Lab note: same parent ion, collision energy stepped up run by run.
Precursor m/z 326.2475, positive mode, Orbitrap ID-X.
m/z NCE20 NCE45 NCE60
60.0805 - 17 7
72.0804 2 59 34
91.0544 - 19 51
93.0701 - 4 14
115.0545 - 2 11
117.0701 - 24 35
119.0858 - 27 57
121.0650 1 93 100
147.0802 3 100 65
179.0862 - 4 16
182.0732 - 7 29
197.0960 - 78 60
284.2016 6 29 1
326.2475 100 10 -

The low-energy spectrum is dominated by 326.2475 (C22H32NO+), the high-energy spectrum by 121.0650 (C8H9O+).
1. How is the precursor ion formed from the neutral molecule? [M+H]+
2. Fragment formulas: 284.2016 C19H26NO+, 197.0960 C14H13O+, 182.0732 C13H10O+, 179.0862 C14H11+, 147.0802 C10H11O+, 121.0650 C8H9O+, 119.0858 C9H11+, 117.0701 C9H9+
3. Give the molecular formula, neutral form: C22H31NO
4. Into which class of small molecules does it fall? Benzene and substituted derivatives / Diphenylmethanes
5. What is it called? tolterodine
6. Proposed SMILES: Cc1ccc(O)c(C(CCN(C(C)C)C(C)C)c2ccccc2)c1
